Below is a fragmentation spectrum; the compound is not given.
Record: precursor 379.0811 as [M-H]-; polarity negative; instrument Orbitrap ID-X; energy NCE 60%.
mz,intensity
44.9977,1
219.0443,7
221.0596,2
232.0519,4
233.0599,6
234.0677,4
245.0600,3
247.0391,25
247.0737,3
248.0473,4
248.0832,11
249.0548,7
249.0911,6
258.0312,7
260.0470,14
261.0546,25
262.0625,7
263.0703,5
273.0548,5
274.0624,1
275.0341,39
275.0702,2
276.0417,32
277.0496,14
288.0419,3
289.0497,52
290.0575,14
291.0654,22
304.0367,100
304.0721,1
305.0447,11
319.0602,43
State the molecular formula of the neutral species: C21H16O7
What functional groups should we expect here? lactone; phenol; methoxy; benzene ring
What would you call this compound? Diphyllin
What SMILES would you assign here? COc1cc2c(O)c3c(c(-c4ccc5c(c4)OCO5)c2cc1OC)C(=O)OC3
